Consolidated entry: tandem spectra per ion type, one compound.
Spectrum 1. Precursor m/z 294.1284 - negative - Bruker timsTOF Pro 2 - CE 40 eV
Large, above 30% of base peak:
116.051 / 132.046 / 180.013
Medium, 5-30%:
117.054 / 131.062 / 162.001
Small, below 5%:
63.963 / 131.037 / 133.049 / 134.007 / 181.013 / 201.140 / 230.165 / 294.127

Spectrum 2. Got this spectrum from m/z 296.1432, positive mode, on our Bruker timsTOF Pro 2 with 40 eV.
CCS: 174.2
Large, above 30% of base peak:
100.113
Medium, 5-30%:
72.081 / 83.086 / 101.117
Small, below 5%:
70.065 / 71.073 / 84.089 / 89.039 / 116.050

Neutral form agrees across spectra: 295.1357 from 294.1284 as [M-H]-; 295.1359 from 296.1432 as [M+H]+.
Neutral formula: C14H21N3O2S. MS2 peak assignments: from the [M-H]- precursor, 180.013 C8H6NO2S-, 162.001 C8H4NOS-, 116.051 C8H6N-, 63.963 O2S-. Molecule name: N-[3-(aminomethyl)pentan-3-yl]-4-cyano-2-methylbenzene-1-sulfonamide. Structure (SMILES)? CCC(CC)(CN)NS(=O)(=O)c1ccc(C#N)cc1C.
